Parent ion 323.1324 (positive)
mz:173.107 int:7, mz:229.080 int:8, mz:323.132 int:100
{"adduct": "[M+H]+", "neutral_mass": "322.1252", "formula": "C18H18N4S", "smiles": "c1ccc(N2CC3CCN(c4nc5ccccc5s4)C3C2)nc1", "name": "2-[5-(pyridin-2-yl)-octahydropyrrolo[2,3-c]pyrrol-1-yl]-1,3-benzothiazole", "instrument": "Orbitrap ID-X", "collision_energy": "NCE 20%"}
